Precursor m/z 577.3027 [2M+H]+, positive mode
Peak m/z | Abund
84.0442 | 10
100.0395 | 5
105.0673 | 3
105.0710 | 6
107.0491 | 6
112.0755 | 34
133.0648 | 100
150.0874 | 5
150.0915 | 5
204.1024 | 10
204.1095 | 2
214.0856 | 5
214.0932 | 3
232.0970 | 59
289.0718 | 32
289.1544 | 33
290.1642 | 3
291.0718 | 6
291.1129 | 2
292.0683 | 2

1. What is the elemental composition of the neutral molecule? C16H20N2O3
2. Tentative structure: CCN1CC(C(=O)NC2COc3ccccc3C2)CC1=O
3. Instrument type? Bruker timsTOF Pro 2
4. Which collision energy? 60 eV
5. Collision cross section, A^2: 239.3
